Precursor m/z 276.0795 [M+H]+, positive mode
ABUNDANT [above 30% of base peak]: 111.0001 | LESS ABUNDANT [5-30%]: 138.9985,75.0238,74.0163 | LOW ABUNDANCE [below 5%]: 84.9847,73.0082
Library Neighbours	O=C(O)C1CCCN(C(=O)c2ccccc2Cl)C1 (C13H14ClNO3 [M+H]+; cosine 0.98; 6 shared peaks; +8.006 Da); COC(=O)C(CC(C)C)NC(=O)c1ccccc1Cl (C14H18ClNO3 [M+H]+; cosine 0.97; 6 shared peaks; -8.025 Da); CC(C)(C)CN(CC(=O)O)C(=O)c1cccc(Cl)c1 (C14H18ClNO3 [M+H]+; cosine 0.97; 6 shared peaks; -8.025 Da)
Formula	C15H14ClNO2
Precursor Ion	C15H15ClNO2+
Fragments	111.0001 C6H4Cl+; 75.0238 C6H3+; 74.0163 C6H2+
Smiles	CCOc1ccccc1NC(=O)c1ccccc1Cl
Instrument	Bruker timsTOF Pro 2
Collision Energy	60 eV
